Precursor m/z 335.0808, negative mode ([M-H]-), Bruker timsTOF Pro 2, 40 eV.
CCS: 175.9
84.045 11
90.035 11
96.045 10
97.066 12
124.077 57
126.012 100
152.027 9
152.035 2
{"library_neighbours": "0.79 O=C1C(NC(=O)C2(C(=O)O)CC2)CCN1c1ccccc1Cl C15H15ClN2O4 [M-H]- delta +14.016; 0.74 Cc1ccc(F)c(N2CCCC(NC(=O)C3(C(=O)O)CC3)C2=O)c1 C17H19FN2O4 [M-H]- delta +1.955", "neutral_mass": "336.0877", "formula": "C16H17ClN2O4", "fragments": "126.012 C6H5ClN-, 124.077 C7H10NO-, 97.066 C6H9O-", "smiles": "O=C(O)C1CC1C(=O)NC1CCCN(c2ccccc2Cl)C1=O"}
